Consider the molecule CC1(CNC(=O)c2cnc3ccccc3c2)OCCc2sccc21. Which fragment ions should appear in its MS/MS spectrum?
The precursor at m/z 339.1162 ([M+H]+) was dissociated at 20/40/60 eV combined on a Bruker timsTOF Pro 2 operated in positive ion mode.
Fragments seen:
strong (>30%): 128.0499 129.0575 156.0451 339.1169
medium (5-30%): 101.0389 137.1079 149.0420 153.0374 154.1342 158.0602 173.0715 187.1122
weak (<5%): 131.0860 134.0187 159.0806 185.0714
CCS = 180.6
